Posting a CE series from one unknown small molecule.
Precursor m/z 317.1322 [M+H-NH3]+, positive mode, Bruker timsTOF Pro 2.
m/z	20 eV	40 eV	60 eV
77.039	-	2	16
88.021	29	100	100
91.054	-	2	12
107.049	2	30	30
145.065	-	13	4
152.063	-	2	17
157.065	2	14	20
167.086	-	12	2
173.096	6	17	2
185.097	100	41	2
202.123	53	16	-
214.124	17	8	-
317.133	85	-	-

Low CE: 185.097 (C13H13O+) most intense. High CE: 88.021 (C3H6NS+) most intense.
Question: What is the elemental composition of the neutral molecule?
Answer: C17H23N3O2S
Question: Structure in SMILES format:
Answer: NC1CC2(CCN(C(=O)C3CSCN3)CC2)Oc2ccccc21
Question: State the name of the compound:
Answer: 1'-[(4S)-1,3-thiazolidine-4-carbonyl]-3,4-dihydrospiro[1-benzopyran-2,4'-piperidin]-4-amine
